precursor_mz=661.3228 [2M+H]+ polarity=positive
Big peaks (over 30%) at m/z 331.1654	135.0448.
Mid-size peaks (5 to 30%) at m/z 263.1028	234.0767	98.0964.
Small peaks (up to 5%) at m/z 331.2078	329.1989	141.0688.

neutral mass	330.1580
formula	C18H22N2O4
name	N-[(1,3-dioxaindan-4-yl)methyl]-1-cyclopentyl-5-oxopyrrolidine-3-carboxamide
smiles	O=C(NCc1cccc2c1OCO2)C1CC(=O)N(C2CCCC2)C1
instrument	Bruker timsTOF Pro 2
collision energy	40 eV
ccs	250.7
